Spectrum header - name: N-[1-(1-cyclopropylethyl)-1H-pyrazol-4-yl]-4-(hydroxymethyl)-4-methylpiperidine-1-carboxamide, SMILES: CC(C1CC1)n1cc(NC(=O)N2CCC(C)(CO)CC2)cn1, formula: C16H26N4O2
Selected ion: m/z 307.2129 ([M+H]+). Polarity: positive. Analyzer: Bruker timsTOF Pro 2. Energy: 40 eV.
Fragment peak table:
above 30% of base peak: m/z 130.123 [C7H16NO+],110.035 [C4H4N3O+],112.113 [C7H14N+]
5-30%: m/z 156.102 [C8H14NO2+],69.070 [C5H9+],239.150 [C11H19N4O2+],70.066 [C4H8N+],83.086 [C6H11+],178.098 [C9H12N3O+],95.086 [C7H11+]
below 5%: m/z 96.081 [C6H10N+],122.035 [C5H4N3O+],114.056
